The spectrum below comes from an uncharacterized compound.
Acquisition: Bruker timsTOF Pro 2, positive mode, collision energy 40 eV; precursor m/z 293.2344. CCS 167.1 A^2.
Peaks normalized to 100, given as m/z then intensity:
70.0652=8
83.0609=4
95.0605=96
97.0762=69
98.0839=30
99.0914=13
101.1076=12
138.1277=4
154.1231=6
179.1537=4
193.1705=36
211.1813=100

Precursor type [M+H]+; M(neutral) = 293.2344 - 1.0073 = 292.2271 Da.
Mass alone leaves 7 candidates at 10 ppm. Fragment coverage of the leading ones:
C13H29FN4O2 -1.1 ppm, 17%
C16H28N4O +2.8 ppm, 100%
C14H33N2O2P -2.9 ppm, 17%
C9H25FN10 +8.1 ppm, 75%
C13H32N4OS -8.8 ppm, 17%
Scoring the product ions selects C16H28N4O (mass error +2.8 ppm, RDBE 5).
Working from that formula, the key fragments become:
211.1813 C12H23N2O+, loss of C4H6N2
193.1705 C12H21N2+, loss of C4H8N2O
98.0839 C5H10N2+, loss of C11H19N2O
97.0762 C5H9N2+, loss of C11H20N2O
95.0605 C5H7N2+, loss of C11H22N2O
Pieces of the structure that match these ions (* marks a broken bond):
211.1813 *CN1CCN(CC2(O)CCCCC2)CC1
193.1705 *CN1CCN(CC2(*)CCCCC2)CC1
97.0762 *Cc1nccn1C
95.0605 *Cc1nccn1C
We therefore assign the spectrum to Cn1ccnc1CN1CCN(CC2(O)CCCCC2)CC1, a compound of formula C16H28N4O.
